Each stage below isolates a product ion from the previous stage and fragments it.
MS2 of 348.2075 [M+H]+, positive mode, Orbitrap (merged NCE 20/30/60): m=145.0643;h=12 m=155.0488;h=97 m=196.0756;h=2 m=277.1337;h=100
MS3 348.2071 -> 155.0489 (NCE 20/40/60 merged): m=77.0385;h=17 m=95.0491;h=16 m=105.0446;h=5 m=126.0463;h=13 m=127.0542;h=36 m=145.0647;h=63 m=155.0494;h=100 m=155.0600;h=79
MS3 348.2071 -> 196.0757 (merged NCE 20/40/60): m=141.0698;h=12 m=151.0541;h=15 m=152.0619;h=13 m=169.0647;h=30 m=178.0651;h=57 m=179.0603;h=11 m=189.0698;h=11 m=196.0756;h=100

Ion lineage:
C22H26N3O+ -(C11H19N3)-> C11H7O+
C22H26N3O+ -(C9H16N2)-> C13H10NO+
Question: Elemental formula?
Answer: C22H25N3O
Question: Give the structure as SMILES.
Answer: Cn1cccc1C(CNC(=O)c1ccc2ccccc2c1)N1CCCC1
